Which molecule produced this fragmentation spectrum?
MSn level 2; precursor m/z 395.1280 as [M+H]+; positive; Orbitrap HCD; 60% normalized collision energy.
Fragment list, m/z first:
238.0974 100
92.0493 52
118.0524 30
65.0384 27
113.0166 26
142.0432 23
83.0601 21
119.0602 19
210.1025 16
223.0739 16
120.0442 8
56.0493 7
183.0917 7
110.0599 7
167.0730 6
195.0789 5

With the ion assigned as [M+H]+, the free molecule has mass 395.1280 - 1.0073 = 394.1207.
Candidate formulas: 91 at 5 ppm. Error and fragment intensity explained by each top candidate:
C11H22N8O4S2 +0.5 ppm, 99%
C19H18N6O2S -1.2 ppm, 100%
C10H20FN10O2PS -1.5 ppm, 100%
Fragment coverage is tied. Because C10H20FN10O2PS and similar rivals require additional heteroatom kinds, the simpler C19H18N6O2S is chosen (-1.2 ppm; RDBE 14).
My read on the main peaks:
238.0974 C14H12N3O+, loss of C5H7N3OS
210.1025 C13H12N3+, loss of C6H7N3O2S
195.0789 C12H9N3+, loss of C7H10N3O2S
142.0432 C5H8N3S+, loss of C14H11N3O2
113.0166 C4H5N2S+, loss of C15H14N4O2
Taken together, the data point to CCc1nnc(NC(=O)COc2ccc(C)cc2-n2nc3ccccc3n2)s1 (C19H18N6O2S).
